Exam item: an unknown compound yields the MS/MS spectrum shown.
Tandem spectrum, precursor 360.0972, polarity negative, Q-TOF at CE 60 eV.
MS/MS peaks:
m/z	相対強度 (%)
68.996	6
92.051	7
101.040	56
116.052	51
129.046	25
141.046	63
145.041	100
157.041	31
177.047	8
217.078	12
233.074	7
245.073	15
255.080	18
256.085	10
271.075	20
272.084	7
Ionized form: [M-H]-. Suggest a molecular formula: C18H14F3N3O2. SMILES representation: O=C(Nc1ccccc1C(=O)NCC(F)(F)F)c1ccc2cc[nH]c2c1.
